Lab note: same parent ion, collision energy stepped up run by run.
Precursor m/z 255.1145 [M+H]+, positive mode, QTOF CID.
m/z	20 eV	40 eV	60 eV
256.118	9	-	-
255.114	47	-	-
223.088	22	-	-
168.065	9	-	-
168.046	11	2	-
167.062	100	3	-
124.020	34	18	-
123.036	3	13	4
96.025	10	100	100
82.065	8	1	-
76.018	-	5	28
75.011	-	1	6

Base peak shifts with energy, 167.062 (C8H8FN2O+) first, then 96.025 (C5H3FN+) at the top of the ramp.
1. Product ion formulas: 223.088 C11H12FN2O2+; 168.046 C8H7FNO2+; 167.062 C8H8FN2O+; 124.020 C6H3FNO+; 123.036 C6H4FN2+; 96.025 C5H3FN+; 76.018 C5H2N+
2. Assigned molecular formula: C12H15FN2O3
3. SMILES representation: C1CN(C(=O)c2ccc(F)cn2)CC(COC)O1
